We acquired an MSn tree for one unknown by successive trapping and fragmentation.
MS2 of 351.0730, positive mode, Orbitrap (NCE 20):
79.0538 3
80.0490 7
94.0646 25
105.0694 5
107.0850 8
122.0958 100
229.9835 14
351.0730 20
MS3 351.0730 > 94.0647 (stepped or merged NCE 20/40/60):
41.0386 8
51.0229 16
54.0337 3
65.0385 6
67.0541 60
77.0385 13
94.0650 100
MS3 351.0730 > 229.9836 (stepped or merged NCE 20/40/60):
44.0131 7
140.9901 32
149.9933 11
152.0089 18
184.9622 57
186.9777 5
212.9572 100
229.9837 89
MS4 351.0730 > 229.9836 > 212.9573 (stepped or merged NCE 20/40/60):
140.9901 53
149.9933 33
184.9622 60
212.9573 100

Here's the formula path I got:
C17H17ClFN2OS+ -(C11H9ClFNOS)-> C6H8N+
C17H17ClFN2OS+ -(C8H11N)-> C9H6ClFNOS+ -(H3N)-> C9H3ClFOS+
Adduct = [M+H]+
Formula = C17H16ClFN2OS
Smiles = O=C(NN=CC1CC2CCC1C2)c1sc2cc(F)ccc2c1Cl
Name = N'-(bicyclo[2.2.1]hept-2-ylmethylene)-3-chloro-6-fluoro-1-benzothiophene-2-carbohydrazide
